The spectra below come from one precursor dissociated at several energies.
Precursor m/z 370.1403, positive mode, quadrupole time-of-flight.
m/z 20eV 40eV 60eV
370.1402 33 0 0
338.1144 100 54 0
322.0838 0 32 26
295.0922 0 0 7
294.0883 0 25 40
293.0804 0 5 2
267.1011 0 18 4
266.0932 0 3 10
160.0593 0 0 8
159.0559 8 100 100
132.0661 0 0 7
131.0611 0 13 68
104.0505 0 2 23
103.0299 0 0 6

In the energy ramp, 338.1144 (C18H16N3O4+) starts as the base peak and 159.0559 (C9H7N2O+) ends as it.
ADDUCT: [M+H]+
FORMULA: C19H19N3O5
SMILES: COC(=O)c1cc(OC)c(OC)cc1NC(=O)c1cn2c(C)cccc2n1
